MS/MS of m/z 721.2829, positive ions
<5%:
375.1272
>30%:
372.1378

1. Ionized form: [2M+Na]+
2. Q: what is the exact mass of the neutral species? 349.1460
3. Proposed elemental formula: C17H23N3O3S
4. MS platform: Bruker timsTOF Pro 2
5. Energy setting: 20 eV
6. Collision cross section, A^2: 264.3
